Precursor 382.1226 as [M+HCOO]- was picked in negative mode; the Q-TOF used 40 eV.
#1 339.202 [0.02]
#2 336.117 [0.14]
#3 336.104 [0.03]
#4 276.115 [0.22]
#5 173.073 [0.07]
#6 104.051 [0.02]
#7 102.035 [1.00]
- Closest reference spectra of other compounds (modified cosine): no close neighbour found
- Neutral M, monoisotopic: 337.1249
- Formulas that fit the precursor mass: C9H17F2N9OS (-0.3 ppm), C19H19N3OS (-1.4 ppm), C14H25FNO3PS (-9.7 ppm); 59 CHNOPSFCl formulas within 10 ppm
- Top-ranked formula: C19H19N3OS
- Can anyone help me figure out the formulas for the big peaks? 336.117 C19H18N3OS-; 276.115 C17H14N3O-; 173.073 C10H9N2O-; 102.035 C7H4N-
- What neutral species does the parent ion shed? CH2O2 (formic acid from the adduct) to 336.117
- Substructure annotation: amide; aniline nitrogen; nitrile; thioether; benzene ring
- What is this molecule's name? 4-({[3-(thiomorpholine-4-carbonyl)phenyl]amino}methyl)benzonitrile
- Proposed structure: N#Cc1ccc(CNc2cccc(C(=O)N3CCSCC3)c2)cc1
